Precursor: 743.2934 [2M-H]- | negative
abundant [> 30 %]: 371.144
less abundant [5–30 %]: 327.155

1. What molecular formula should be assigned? C20H24N2O3S
2. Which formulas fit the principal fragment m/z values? 327.155 C19H23N2OS-
3. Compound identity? 1-(4-tert-butyl-1,3-thiazole-5-carbonyl)-4-phenylpiperidine-4-carboxylic acid
4. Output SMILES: c1(C(=O)N2CCC(C(=O)O)(c3ccccc3)CC2)scnc1C(C)(C)C
5. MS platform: Bruker timsTOF Pro 2
6. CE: 20 eV
7. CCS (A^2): 279.6
